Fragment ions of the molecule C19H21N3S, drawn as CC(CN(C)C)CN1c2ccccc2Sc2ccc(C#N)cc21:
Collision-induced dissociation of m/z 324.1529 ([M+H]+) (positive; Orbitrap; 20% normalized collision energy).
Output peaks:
58.0651 (58) C3H8N+, 100.1120 (100) C6H14N+, 237.0488 (7) C14H9N2S+, 279.0957 (3) C17H15N2S+, 324.1534 (61) C19H22N3S+
